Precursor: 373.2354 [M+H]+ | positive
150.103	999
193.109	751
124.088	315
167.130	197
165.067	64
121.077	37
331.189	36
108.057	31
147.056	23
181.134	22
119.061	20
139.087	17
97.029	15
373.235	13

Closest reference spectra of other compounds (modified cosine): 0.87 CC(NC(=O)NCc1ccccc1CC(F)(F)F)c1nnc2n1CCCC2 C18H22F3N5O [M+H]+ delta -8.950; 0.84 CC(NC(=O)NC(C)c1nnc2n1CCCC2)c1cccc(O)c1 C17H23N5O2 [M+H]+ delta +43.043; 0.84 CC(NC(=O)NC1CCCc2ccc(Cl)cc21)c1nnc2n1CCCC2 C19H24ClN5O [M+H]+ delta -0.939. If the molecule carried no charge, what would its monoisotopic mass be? 372.2274. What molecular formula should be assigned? C19H28N6O2. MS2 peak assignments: 193.109 C9H13N4O+; 167.130 C8H15N4+; 165.067 C8H9N2O2+; 150.103 C8H12N3+; 124.088 C6H10N3+. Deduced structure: O1CCC(C(=O)NC(C)c2nnc3n2CCCC3)C1c1ccnn1C(C)C. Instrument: Bruker timsTOF Pro 2. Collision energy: 40 eV. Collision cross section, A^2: 188.2.
